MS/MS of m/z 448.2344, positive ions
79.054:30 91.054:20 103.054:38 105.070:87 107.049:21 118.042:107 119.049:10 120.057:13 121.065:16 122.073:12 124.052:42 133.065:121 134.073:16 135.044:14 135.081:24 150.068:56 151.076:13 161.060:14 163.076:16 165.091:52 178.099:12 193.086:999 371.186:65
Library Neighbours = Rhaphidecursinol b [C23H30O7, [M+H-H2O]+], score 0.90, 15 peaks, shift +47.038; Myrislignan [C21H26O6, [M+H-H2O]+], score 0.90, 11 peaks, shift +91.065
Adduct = [M+NH4]+
Candidate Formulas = C22H35FO3S2 (-1.4 ppm), C15H32FN4O7P (+3.0 ppm), C24H30O7 (+3.3 ppm); 69 CHNOPSFCl formulas within 5 ppm
Formula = C24H30O7
Fragments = 193.086 C11H13O3+; 133.065 C9H9O+; 118.042 C8H6O+
Diagnostic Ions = 107.049 = hydroxybenzyl
Class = Benzyloxycarbonyls
Np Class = Shikimates and Phenylpropanoids; Lignans; Neolignans
Smiles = C=CCc1cc(OC)c(OC(C)C(OC(C)=O)c2ccc(OC)c(OC)c2)c(OC)c1
Name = Maceneolignan H
Instrument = Orbitrap ID-X
Collision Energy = NCE 15/20/60 merged
